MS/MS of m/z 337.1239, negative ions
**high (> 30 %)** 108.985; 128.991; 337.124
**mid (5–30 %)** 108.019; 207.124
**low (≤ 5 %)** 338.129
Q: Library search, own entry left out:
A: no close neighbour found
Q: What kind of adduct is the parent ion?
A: [M-H]-
Q: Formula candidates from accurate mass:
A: C16H20ClFN4O (+0.6 ppm), C13H20F6O3 (-1.4 ppm), C15H27ClO4S (-2.0 ppm), C11H23ClN6O2S (+5.9 ppm), C13H24ClFN4OS (-9.4 ppm); 67 CHNOPSFCl formulas within 10 ppm
Q: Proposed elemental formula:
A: C16H20ClFN4O
Q: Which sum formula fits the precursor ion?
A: C16H19ClFN4O-
Q: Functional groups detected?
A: amide, tertiary amine, benzene ring, pyrazole, aryl fluoride, aryl chloride
Q: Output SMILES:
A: CCN(CC)CCn1cc(NC(=O)c2ccc(Cl)cc2F)cn1
Q: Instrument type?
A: Bruker timsTOF Pro 2
Q: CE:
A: stepped 20/40/60 eV
Q: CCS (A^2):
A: 188.0
